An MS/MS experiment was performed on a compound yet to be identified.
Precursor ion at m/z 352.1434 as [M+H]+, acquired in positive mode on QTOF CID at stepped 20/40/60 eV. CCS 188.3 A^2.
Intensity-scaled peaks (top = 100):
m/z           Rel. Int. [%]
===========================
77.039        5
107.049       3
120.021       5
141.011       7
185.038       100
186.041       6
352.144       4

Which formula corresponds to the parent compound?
C17H22ClN3O3
Structural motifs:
methoxy, aniline nitrogen, benzene ring, aryl chloride
Common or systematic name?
N-[(3-chloro-4,5-dimethoxyphenyl)methyl]-5-(cyclopentylmethyl)-1,3,4-oxadiazol-2-amine
Enter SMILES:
COc1cc(CNc2nnc(CC3CCCC3)o2)cc(Cl)c1OC
